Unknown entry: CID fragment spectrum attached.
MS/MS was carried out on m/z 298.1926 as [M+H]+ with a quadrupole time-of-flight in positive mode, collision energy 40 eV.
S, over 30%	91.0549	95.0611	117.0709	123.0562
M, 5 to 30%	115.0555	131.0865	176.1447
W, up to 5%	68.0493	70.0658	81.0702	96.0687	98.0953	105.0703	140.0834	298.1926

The [M+H]+ assignment implies a neutral mass of 298.1926 - 1.0073 = 297.1853 Da.
Taking C18H23N3O from the 14 candidates at 10 ppm (+4.1 ppm error, RDBE 9).
Here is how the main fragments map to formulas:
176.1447 C12H18N+, loss of C6H6N2O
123.0562 C6H7N2O+, loss of C12H17N
117.0709 C9H9+, loss of C9H15N3O
95.0611 C5H7N2+, loss of C13H17NO
91.0549 C7H7+, loss of C11H17N3O; benzyl/tropylium
Substructures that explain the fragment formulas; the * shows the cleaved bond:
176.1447 *N1CCCC1CCc1ccccc1
123.0562 *C(=O)Cc1cnn(C)c1
117.0709 *C(*)CCc1ccccc1
95.0611 *Cc1cnn(C)c1
We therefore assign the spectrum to Cn1cc(CC(=O)N2CCCC2CCc2ccccc2)cn1, a compound of formula C18H23N3O.
